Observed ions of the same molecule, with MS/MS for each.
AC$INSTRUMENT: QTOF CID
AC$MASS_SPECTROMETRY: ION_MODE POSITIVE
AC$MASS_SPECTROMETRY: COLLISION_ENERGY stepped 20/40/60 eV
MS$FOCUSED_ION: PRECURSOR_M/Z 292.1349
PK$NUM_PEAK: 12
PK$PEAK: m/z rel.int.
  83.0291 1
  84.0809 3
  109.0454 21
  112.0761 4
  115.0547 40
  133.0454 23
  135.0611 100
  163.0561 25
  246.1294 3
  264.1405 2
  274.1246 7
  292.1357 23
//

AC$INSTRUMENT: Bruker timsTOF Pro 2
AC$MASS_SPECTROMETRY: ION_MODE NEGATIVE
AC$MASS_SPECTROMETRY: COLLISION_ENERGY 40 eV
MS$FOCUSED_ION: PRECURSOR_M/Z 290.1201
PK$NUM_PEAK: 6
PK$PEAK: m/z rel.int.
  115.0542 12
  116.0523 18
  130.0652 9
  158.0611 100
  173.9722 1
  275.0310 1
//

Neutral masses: 291.1276 from 292.1349 as [M+H]+, 291.1274 from 290.1201 as [M-H]-.
Q: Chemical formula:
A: C16H18FNO3
Q: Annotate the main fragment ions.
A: from the [M+H]+ precursor, 163.0561 C10H8FO+, 135.0611 C9H8F+, 133.0454 C9H6F+, 115.0547 C9H7+, 109.0454 C7H6F+
Q: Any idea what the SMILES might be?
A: N1(C(=O)C2(c3ccccc3F)CC2)CCCC(C(=O)O)C1
